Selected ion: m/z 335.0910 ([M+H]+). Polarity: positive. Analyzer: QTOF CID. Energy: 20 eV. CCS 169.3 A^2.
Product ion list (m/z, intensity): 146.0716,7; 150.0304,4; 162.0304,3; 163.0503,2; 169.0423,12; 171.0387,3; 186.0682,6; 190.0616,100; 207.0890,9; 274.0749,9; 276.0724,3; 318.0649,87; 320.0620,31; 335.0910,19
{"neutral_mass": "334.0833", "precursor_ion": "C15H16ClN4O3+", "fragments": "318.0649 C15H13ClN3O3+, 190.0616 C9H8N3O2+, 169.0423 C9H10ClO+", "neutral_losses": "H3N (ammonia) to 318.0649", "formula": "C15H15ClN4O3", "rdbe": "10", "groups": "amide; benzene ring; aryl chloride", "smiles": "c1cnc(C(=O)NCC(C)Oc2ccc(Cl)cc2)c(C(N)=O)n1"}
